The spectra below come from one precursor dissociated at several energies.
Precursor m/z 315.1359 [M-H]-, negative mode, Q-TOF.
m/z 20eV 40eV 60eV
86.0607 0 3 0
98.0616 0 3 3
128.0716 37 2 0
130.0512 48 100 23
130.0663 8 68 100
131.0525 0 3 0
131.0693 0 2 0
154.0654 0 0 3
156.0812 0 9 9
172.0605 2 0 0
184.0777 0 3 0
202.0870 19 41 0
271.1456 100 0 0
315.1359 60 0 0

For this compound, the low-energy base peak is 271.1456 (C16H19N2O2-) and the high-energy base peak is 130.0663 (C9H8N-).
Fragment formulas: 271.1456 C16H19N2O2-; 130.0663 C9H8N-; 130.0512 C5H8NO3-; 128.0716 C6H10NO2-. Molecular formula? C17H20N2O4. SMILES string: Cc1cccc2c(CCC(=O)N3CCOCC3C(=O)O)c[nH]c12.
